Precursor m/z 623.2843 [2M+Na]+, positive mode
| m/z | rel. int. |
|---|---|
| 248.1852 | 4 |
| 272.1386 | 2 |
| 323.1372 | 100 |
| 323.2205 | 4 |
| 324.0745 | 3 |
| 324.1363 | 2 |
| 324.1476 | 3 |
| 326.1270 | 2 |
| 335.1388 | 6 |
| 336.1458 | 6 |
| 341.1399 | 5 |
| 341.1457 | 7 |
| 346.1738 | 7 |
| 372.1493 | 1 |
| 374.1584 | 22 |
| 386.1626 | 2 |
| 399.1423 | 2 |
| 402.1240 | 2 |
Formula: C17H20N2O3
Instrument: Bruker timsTOF Pro 2
Collision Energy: 40 eV
Ccs: 250.3
